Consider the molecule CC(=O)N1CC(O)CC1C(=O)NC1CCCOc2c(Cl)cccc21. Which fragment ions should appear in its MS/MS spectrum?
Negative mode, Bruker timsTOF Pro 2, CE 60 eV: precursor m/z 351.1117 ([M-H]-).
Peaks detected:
| m/z | rel. int. | ion |
|---|---|---|
| 206.0398 | 6 | C11H9ClNO- |
| 179.0263 | 58 | C10H8ClO- |
| 168.0209 | 6 |  |
| 129.0676 | 17 | C5H9N2O2- |
| 126.9958 | 100 | C6H4ClO- |
| 111.0585 | 10 | C5H7N2O- |
| 100.0405 | 4 | C4H6NO2- |
| 83.0510 | 11 | C5H7O- |
